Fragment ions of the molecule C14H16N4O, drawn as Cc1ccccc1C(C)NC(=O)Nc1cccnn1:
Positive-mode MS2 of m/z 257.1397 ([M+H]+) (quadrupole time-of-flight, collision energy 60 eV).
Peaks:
{"mz": [77.040, 79.031, 79.055, 91.055, 93.071, 96.057, 102.047, 103.055, 104.063, 115.055, 117.071, 119.087, 122.035],
 "I": [32, 6, 3, 100, 7, 77, 3, 30, 27, 22, 34, 28, 4],
 "ion": ["C6H5+", "C4H3N2+", "C6H7+", "C7H7+", "C7H9+", "C4H6N3+", "C8H6+", "C8H7+", "C8H8+", "C9H7+", "C9H9+", "C9H11+", "C5H4N3O+"]}
